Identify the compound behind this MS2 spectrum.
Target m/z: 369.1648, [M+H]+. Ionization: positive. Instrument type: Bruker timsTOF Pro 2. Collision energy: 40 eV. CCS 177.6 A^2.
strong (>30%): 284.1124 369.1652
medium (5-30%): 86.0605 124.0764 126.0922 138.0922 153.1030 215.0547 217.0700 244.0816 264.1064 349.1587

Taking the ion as [M+H]+, the neutral mass is 369.1648 - 1.0073 = 368.1575 Da.
Accurate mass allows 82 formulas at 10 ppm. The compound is C16H19F3N6O (+0.8 ppm, 9 rings plus double bonds).
Going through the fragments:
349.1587 C16H19F2N6O+, loss of hydrogen fluoride (FH)
284.1124 C12H13F3N5+, loss of C4H7NO
244.0816 C9H9F3N5+, loss of C7H11NO
217.0700 C8H8F3N4+, loss of C8H12N2O
86.0605 C4H8NO+, loss of C12H12F3N5
Here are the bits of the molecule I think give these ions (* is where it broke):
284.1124 *C1CCN(c2nn3c(C(F)(F)F)nnc3c(C)c2C)C1
217.0700 *c1nn2c(C(F)(F)F)nnc2c(C)c1C
86.0605 *N1CCCC1=O
On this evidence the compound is 1'-[7,8-dimethyl-3-(trifluoromethyl)-[1,2,4]triazolo[4,3-b]pyridazin-6-yl]-[1,3'-bipyrrolidin]-2-one (C16H19F3N6O), SMILES Cc1c(N2CCC(N3CCCC3=O)C2)nn2c(C(F)(F)F)nnc2c1C.
